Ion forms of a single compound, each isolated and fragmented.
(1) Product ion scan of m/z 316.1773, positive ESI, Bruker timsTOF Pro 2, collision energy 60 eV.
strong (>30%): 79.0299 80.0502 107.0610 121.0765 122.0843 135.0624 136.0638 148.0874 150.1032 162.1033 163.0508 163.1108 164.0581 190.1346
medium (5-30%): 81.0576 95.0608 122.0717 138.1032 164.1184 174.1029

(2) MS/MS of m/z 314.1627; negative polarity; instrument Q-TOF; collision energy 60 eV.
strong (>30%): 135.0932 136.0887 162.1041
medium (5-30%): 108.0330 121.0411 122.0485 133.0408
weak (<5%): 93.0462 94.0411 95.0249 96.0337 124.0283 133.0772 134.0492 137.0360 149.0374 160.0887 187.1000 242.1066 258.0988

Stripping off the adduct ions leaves 315.1700 from 316.1773 as [M+H]+, 315.1700 from 314.1627 as [M-H]-.
Molecular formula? C16H21N5O2
Identify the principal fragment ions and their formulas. from the [M+H]+ precursor, 190.1346 C11H16N3+; 163.0508 C8H7N2O2+; 162.1033 C9H12N3+; 150.1032 C8H12N3+; 121.0765 C7H9N2+
Connectivity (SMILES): COc1cnc(C2CCCN2c2ccnc(C(C)C)n2)[nH]c1=O
Compound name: 5-methoxy-2-{1-[2-(propan-2-yl)pyrimidin-4-yl]pyrrolidin-2-yl}-3,4-dihydropyrimidin-4-one
